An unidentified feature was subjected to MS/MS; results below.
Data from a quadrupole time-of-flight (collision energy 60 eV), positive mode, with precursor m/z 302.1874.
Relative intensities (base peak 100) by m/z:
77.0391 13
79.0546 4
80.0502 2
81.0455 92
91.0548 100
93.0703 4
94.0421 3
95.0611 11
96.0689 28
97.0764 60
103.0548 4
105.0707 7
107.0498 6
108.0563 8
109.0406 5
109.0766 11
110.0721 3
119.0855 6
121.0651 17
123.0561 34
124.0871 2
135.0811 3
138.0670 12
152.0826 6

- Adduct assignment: [M+H]+
- State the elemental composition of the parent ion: C17H24N3O2+
- Informative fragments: 77.0391 = phenyl
- Candidate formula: C17H23N3O2
- What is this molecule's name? N-[2-(2-methoxyphenyl)-2-methylpropyl]-1,3-dimethyl-1H-pyrazole-5-carboxamide
- Please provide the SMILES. COc1ccccc1C(C)(C)CNC(=O)c1cc(C)nn1C
